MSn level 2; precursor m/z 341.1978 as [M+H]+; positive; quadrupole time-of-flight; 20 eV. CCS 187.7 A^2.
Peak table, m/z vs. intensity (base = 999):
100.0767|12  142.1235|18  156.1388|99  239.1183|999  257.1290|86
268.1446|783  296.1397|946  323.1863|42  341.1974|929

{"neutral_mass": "340.1899", "precursor_ion": "C19H25N4O2+", "fragments": "323.1863 C19H23N4O+; 296.1397 C17H18N3O2+; 268.1446 C16H18N3O+; 239.1183 C15H15N2O+", "neutral_losses": "H2O (water) to 323.1863, C2H7N (dimethylamine or ethylamine) to 296.1397", "formula": "C19H24N4O2", "rdbe": "10", "smiles": "CCNC(=O)CNC(=O)c1nc(-c2ccccc2)n2c1CCCCC2"}
